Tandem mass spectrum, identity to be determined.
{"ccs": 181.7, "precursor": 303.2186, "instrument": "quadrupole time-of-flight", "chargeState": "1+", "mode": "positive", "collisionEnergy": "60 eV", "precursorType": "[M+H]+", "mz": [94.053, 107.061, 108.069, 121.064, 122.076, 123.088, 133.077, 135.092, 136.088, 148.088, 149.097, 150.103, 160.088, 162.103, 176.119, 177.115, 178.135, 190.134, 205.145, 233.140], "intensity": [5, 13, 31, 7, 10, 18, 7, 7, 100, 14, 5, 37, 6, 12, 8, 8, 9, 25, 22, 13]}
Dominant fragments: 233.140 C12H17N4O+; 205.145 C11H17N4+; 190.134 C11H16N3+; 150.103 C8H12N3+; 148.088 C8H10N3+; 136.088 C7H10N3+; 108.069 C6H8N2+; 107.061 C6H7N2+
m/z 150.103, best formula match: C8H12N3+
Identify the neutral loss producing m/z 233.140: C5H10
What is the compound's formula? C17H26N4O
List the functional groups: amide, aniline nitrogen, piperidine, pyrimidine
Which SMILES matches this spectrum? C=CC(C)(C)C(=O)NC1CCN(c2cc(CC)ncn2)CC1
Annotated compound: N-[1-(6-ethylpyrimidin-4-yl)piperidin-4-yl]-2,2-dimethylbut-3-enamide
